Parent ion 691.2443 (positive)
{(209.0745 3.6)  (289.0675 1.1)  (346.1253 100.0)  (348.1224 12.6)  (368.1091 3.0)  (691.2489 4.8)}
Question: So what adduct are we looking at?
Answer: [2M+H]+
Question: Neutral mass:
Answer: 345.1181
Question: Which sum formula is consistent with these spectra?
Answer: C14H23N3O3S2
Question: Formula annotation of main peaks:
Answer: 346.1253 C14H24N3O3S2+, 209.0745 C10H13N2OS+
Question: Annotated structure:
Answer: CCN(CC)S(=O)(=O)c1ccc(CCNC(=O)NC2CC2)s1
Question: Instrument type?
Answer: Bruker timsTOF Pro 2
Question: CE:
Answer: 20 eV
Question: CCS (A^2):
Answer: 249.7
